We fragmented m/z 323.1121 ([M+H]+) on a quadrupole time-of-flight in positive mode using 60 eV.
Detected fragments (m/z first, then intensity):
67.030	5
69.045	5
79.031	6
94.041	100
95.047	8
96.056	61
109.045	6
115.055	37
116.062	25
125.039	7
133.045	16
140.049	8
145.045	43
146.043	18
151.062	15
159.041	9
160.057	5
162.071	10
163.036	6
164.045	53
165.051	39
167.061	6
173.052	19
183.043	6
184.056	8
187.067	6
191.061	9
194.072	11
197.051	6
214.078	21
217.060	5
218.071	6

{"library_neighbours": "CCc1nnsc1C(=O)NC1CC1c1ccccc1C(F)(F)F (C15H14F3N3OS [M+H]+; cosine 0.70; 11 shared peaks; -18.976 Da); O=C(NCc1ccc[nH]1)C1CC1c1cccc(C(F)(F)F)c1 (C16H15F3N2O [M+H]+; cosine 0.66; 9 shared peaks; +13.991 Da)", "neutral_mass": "322.1041", "formula": "C15H13F3N4O", "precursor_ion": "C15H14F3N4O+", "fragments": "165.051 C10H7F2+; 162.071 C10H9FN+; 159.041 C8H6F3+; 151.062 C6H7N4O+; 145.045 C10H6F+; 140.049 C10H6N+; 133.045 C9H6F+; 96.056 C4H6N3+", "smiles": "Nc1nccnc1C(=O)NC1CC1c1ccccc1C(F)(F)F"}
